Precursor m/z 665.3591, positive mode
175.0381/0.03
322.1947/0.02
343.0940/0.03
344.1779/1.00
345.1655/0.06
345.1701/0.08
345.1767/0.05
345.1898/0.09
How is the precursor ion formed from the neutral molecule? [2M+Na]+. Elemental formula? C20H23N3O. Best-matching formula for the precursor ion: C40H46N6NaO2+. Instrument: Bruker timsTOF Pro 2. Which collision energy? 60 eV. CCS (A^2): 263.5.
